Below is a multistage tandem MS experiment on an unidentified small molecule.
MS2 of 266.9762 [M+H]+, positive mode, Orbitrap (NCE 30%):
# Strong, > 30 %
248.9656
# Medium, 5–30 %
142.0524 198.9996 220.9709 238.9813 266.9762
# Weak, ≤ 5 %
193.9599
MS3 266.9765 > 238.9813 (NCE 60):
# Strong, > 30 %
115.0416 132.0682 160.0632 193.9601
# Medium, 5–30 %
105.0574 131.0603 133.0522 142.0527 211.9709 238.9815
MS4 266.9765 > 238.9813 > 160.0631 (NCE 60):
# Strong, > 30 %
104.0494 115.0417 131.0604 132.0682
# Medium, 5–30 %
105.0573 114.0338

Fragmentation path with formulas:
C10H8BrN2O2+ -(CO)-> C9H8BrN2O+ -(Br)-> C9H8N2O+
What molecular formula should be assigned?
C10H7BrN2O2
SMILES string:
O=C(O)c1cccc(-n2cc(Br)cn2)c1
